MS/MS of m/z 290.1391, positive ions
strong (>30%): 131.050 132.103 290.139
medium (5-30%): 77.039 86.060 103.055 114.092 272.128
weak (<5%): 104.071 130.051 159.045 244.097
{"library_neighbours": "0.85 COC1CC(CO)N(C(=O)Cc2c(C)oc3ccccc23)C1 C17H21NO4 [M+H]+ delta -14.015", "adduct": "[M+H]+", "neutral_mass": "289.1314", "formula": "C16H19NO4", "smiles": "O=C(Cc1coc2ccccc12)N1CCOCC1CCO", "instrument": "Bruker timsTOF Pro 2", "collision_energy": "20/40/60 eV combined", "ccs": "164.4"}
